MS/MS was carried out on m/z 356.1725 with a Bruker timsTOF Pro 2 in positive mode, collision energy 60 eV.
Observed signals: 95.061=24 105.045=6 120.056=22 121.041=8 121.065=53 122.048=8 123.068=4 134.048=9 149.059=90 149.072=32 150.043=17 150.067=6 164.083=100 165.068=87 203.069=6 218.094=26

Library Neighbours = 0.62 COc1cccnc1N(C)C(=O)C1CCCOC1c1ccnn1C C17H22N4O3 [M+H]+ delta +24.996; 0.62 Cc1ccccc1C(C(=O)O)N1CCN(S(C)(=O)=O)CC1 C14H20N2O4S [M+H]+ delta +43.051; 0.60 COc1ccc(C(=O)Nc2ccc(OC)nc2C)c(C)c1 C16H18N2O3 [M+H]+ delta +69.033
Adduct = [M+H]+
Candidate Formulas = C11H27ClN7O2P (0.0 ppm), C18H21N5O3 (+2.2 ppm), C13H19F2N9O (-8.0 ppm); 46 CHNOPSFCl formulas within 10 ppm
Formula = C18H21N5O3
Rdbe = 11
Smiles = COc1cc(-c2noc(C3CCCOC3c3ccnn3C)n2)cnc1C
Name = 3-methoxy-2-methyl-5-{5-[(2R,3R)-2-(1-methyl-1H-pyrazol-5-yl)oxan-3-yl]-1,2,4-oxadiazol-3-yl}pyridine
